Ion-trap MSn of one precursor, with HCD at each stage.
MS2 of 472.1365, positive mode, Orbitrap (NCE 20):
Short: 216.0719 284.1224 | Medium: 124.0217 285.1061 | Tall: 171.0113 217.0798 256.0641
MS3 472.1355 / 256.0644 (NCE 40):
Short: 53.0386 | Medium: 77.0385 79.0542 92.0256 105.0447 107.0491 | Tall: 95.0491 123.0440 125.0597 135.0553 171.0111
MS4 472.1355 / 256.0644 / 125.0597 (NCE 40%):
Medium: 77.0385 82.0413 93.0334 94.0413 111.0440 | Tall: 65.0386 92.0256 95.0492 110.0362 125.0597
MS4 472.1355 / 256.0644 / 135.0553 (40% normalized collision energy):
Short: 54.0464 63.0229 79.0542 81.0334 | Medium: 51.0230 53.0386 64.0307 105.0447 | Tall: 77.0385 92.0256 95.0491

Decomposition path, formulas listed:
C23H26N3O4S2+, minus C12H12N2S gives C11H14NO4S+
1. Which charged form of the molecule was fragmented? [M+H]+
2. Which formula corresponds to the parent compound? C23H25N3O4S2
3. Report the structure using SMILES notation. COc1ccc(S(=O)(=O)NCCCC(=O)Nc2ccc(Sc3ccc(N)cc3)cc2)cc1
4. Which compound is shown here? BI-6C9
